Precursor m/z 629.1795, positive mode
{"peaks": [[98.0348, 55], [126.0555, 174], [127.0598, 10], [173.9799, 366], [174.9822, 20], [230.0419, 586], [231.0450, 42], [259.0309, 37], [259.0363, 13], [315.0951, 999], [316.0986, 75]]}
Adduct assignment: [2M+H]+
What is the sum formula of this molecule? C12H18N4O2S2
Assign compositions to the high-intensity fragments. 230.0419 C8H12N3OS2+; 173.9799 C4H4N3OS2+; 126.0555 C6H8NO2+
Proposed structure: CC(C)(C)Nc1nnc(SCC(=O)N2CCCC2=O)s1
MS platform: Bruker timsTOF Pro 2
Energy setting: 20/40/60 eV combined
Collision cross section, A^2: 245.3
